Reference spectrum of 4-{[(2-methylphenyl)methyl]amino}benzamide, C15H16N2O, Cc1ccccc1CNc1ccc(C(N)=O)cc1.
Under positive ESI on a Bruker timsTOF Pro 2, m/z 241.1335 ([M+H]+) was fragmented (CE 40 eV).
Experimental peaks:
+, 0-5%:
120.045 [C7H6NO+]
++, 5-30%:
77.039 [C6H5+]	79.055 [C6H7+]	103.055 [C8H7+]
+++, 30-100%:
105.071 [C8H9+]
